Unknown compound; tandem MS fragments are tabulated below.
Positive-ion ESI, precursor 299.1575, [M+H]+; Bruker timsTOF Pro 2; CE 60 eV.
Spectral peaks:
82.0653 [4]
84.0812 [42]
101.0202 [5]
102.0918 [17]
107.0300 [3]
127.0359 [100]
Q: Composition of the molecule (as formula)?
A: C15H20F2N2O2
Q: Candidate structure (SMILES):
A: CC(CNC(=O)N1CCCC1CO)c1ccc(F)cc1F
